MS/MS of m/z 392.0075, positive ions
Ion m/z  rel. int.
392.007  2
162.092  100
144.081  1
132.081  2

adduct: [M+H]+
formula: C16H14BrN3O2S
precursor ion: C16H15BrN3O2S+
fragments: 162.092 C10H12NO+
smiles: OCC1CN(Cc2nnc(-c3ccc(Br)s3)o2)c2ccccc21
instrument: Bruker timsTOF Pro 2
collision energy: 20 eV
ccs: 184.5
